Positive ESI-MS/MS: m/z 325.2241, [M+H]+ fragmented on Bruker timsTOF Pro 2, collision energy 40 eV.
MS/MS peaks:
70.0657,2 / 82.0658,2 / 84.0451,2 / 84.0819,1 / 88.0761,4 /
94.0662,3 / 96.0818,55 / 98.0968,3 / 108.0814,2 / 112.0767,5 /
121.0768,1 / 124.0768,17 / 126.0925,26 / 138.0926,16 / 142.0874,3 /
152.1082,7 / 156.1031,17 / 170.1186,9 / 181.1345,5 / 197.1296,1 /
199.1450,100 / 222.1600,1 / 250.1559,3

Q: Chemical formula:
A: C16H28N4O3
Q: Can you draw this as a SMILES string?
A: CC(O)CNC(=O)C1CCN(Cc2noc(C(C)(C)C)n2)CC1
